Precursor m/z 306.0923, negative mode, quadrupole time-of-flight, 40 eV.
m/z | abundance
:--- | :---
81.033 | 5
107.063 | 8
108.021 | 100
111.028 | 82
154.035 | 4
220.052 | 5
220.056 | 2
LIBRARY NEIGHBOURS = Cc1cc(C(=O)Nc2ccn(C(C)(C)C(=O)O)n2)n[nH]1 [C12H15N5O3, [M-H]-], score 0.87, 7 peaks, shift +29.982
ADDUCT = [M-H]-
CANDIDATE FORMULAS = C12H11F2N7O (+0.9 ppm), C14H15ClFN5 (-1.4 ppm), C14H17N3O3S (+1.7 ppm), C14H14FN3O4 (+8.9 ppm); 45 CHNOPSFCl formulas within 10 ppm
FORMULA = C14H17N3O3S
SMILES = Cc1cc(C(=O)Nc2ccn(C(C)(C)C(=O)O)n2)sc1C
